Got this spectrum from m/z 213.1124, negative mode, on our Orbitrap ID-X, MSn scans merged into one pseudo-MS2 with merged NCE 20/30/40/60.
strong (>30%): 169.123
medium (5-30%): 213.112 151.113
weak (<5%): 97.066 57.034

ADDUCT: [M-H]-
CANDIDATE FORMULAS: C12H19FS (+2.5 ppm), C11H18O4 (-3.9 ppm)
FORMULA: C11H18O4
FRAGMENTS: 169.123 C10H17O2-; 151.113 C10H15O-
NAME: (E)-2-Undecenedioic acid
SMILES: O=C(O)C=CCCCCCCCC(=O)O
